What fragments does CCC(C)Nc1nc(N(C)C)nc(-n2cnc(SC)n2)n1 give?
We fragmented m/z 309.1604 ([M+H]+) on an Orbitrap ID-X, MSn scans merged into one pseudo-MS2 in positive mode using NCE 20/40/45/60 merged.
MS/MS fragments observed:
strong (>30%): 309.160 [C12H21N8S+]
medium (5-30%): 253.098 [C8H13N8S+] 226.087 180.099 165.088 156.088 138.077 [C5H8N5+] 96.055 71.060 68.024 [C2H2N3+]
weak (<5%): 211.076 183.045
